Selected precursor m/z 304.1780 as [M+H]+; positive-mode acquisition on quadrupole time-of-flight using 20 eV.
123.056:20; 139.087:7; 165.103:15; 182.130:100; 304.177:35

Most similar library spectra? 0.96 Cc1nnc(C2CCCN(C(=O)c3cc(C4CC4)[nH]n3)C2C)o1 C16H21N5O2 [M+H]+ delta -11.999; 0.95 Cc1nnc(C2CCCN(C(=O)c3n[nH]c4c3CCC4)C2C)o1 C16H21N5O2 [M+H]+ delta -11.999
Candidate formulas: C13H26N3O3P (-1.5 ppm), C15H21N5O2 (+4.0 ppm), C12H25ClF3N3 (+6.0 ppm), C10H22ClN9 (+6.8 ppm), C12H22F5N3 (-8.8 ppm); 16 CHNOPSFCl formulas within 10 ppm
State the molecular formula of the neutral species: C15H21N5O2
Peak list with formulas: 182.130 C9H16N3O+, 165.103 C9H13N2O+, 123.056 C6H7N2O+
Q: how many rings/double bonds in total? 8
Structure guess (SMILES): Cc1nnc(C2CCCN(C(=O)c3n[nH]c(C)c3C)C2C)o1
Q: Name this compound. (2S,3S)-1-(4,5-dimethyl-1H-pyrazole-3-carbonyl)-2-methyl-3-(5-methyl-1,3,4-oxadiazol-2-yl)piperidine
